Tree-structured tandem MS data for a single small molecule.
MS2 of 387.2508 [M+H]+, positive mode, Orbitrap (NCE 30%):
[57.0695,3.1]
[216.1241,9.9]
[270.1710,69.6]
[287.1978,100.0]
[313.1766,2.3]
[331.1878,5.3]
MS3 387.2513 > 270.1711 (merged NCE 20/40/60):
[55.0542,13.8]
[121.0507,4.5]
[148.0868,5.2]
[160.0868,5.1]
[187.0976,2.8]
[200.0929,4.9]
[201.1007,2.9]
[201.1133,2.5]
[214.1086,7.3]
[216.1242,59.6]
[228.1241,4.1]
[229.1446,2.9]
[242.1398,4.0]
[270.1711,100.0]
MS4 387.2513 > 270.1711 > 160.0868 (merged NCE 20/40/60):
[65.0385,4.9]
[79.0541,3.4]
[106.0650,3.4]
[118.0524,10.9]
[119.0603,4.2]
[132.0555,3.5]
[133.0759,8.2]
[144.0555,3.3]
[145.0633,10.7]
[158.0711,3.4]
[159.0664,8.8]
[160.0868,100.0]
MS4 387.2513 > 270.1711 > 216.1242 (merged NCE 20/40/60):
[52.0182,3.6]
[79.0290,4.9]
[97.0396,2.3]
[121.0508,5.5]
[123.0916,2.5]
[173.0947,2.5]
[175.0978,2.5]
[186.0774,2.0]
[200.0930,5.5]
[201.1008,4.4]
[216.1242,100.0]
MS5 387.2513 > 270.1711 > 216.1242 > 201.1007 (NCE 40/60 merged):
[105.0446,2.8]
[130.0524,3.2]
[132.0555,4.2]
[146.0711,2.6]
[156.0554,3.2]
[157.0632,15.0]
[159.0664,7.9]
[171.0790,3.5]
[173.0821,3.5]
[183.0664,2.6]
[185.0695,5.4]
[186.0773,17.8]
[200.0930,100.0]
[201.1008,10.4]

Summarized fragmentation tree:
C20H31N6O2+ -(C5H11NO2)-> C15H20N5+ -(C6H10N2)-> C9H10N3+
C20H31N6O2+ -(C5H11NO2)-> C15H20N5+ -(C4H6)-> C11H14N5+ -(CH3)-> C10H11N5+
Anyone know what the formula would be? C20H30N6O2. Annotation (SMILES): C1CN(c2nccnc2-n2nc(C)c(C)c2C)CCC1NC(=O)OC(C)(C)C. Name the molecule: tert-butyl N-{1-[3-(3,4,5-trimethyl-1H-pyrazol-1-yl)pyrazin-2-yl]piperidin-4-yl}carbamate.
